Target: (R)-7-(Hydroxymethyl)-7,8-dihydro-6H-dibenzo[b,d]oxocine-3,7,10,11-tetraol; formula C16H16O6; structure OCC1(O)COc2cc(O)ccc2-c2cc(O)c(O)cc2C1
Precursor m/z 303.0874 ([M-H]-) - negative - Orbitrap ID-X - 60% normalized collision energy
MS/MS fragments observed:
109.0289=56 C6H5O2-
159.0444=41 C10H7O2-
185.0600=30 C12H9O2-
189.0548=22 C11H9O3-
201.0550=26 C12H9O3-
211.0391=38 C13H7O3-
212.0470=73 C13H8O3-
213.0548=84 C13H9O3-
214.0263=31 C12H6O4-
215.0341=100 C12H7O4-
216.0419=73 C12H8O4-
228.0419=41 C13H8O4-
229.0496=78 C13H9O4-
230.0575=61 C13H10O4-
231.0654=100 C13H11O4-
243.0654=31 C14H11O4-
